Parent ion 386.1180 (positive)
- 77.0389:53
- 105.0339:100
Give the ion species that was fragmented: [M+H]+. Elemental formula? C19H19N3O4S. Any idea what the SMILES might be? CC(C)C(NC(=O)c1ccccc1)C(=O)OCc1cc(=O)n2ccsc2n1. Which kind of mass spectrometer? Bruker timsTOF Pro 2. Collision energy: 60 eV. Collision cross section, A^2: 188.2.
